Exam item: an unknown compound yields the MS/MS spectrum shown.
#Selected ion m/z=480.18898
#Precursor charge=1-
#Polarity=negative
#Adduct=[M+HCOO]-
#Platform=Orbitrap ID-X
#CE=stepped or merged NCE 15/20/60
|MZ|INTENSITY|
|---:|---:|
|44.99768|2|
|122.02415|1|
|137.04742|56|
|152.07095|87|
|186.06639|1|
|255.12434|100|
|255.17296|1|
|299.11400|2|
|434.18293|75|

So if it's [M+HCOO]-, the molecule itself is 480.18898 - 44.9982 = 435.1908 Da.
Mass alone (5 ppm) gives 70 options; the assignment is C23H25N5O4, error +0.3 ppm, RDBE 14.
Going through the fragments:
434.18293 C23H24N5O4-, loss of formic acid from the adduct (CH2O2)
152.07095 C8H10NO2-, loss of C16H16N4O4
Product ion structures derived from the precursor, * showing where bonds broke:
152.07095 *Nc1cc(OC)cc(OC)c1
Which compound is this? 3-(3,5-DIMETHOXYPHENYL)-1-{3-[6-(MORPHOLIN-4-YL)PYRIDAZIN-3-YL]PHENYL}UREA, C23H25N5O4, SMILES COc1cc(NC(=O)Nc2cccc(-c3ccc(N4CCOCC4)nn3)c2)cc(OC)c1.
